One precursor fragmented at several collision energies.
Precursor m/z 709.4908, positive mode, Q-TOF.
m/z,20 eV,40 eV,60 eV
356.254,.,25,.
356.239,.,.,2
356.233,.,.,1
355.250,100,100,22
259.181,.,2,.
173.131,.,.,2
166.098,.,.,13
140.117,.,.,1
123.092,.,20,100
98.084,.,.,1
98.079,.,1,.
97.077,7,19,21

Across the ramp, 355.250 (C21H31N4O+) is the base peak at the low end and 123.092 (C7H11N2+) at the high end.
Q: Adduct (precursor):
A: [2M+H]+
Q: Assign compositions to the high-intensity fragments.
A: 355.250 C21H31N4O+, 166.098 C8H12N3O+, 123.092 C7H11N2+, 97.077 C5H9N2+
Q: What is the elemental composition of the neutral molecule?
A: C21H30N4O
Q: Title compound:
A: 1-[1-(1,3-dimethyl-1H-pyrazol-4-yl)ethyl]-3-{[(1R,3S)-3-(propan-2-yl)-2,3-dihydro-1H-inden-1-yl]methyl}urea
Q: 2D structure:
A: CC(C)C1CC(CNC(=O)NC(C)c2cn(C)nc2C)c2ccccc21
